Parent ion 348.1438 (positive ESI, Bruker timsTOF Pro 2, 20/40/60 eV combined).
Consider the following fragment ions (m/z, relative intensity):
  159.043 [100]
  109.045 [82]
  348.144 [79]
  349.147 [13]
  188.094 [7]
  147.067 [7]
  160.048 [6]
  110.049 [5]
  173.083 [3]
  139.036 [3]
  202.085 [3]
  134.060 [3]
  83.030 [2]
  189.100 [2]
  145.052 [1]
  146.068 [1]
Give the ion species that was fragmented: [M+H]+. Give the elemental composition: C17H16F3N5. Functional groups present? tertiary amine, aniline nitrogen, nitrile, benzene ring, piperazine, trifluoromethyl. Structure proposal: c1cnc(N2CCN(C(c3ccccc3)C(F)(F)F)CC2)c(C#N)n1. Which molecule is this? 3-[4-(2,2,2-trifluoro-1-phenylethyl)piperazin-1-yl]pyrazine-2-carbonitrile.
